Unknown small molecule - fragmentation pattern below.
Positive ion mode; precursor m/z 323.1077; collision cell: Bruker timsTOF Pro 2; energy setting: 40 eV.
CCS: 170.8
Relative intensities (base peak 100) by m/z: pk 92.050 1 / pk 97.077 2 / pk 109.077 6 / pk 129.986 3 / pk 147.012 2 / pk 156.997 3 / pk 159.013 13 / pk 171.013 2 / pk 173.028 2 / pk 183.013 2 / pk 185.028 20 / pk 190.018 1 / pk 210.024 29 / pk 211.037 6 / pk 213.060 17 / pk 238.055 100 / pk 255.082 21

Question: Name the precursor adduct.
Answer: [M+H]+
Question: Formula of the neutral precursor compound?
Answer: C15H16ClFN4O
Question: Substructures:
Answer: pyridine; piperidine; aryl fluoride; aryl chloride
Question: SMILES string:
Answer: Fc1cc(Cl)cnc1N1CCCC(c2noc(C3CC3)n2)C1
Question: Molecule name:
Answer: 5-chloro-2-[3-(5-cyclopropyl-1,2,4-oxadiazol-3-yl)piperidin-1-yl]-3-fluoropyridine
